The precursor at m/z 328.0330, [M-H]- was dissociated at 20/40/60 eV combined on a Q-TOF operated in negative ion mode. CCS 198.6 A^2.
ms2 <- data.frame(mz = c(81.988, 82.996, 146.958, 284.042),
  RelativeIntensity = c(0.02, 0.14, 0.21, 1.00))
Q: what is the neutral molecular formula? C13H15NO5S2
Structure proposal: CC(C)N(Cc1ccco1)S(=O)(=O)c1csc(C(=O)O)c1
What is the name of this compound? 4-{[(furan-2-yl)methyl](propan-2-yl)sulfamoyl}thiophene-2-carboxylic acid
